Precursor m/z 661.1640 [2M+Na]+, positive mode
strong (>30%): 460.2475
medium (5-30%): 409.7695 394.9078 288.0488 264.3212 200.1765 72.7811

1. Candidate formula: C16H17NO4S
2. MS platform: Bruker timsTOF Pro 2
3. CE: 60 eV
4. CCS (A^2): 242.9
